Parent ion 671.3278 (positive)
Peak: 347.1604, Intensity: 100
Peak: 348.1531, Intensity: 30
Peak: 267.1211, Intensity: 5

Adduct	[2M+Na]+
Formula	C17H20N6O
Precursor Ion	C34H40N12NaO2+
Fragments	267.1211 C13H16N4NaO+
Smiles	COC1CC(c2nc(-c3cccnc3)c[nH]2)N(Cc2ccn[nH]2)C1
Instrument	Bruker timsTOF Pro 2
Collision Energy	20/40/60 eV combined
Ccs	233.3
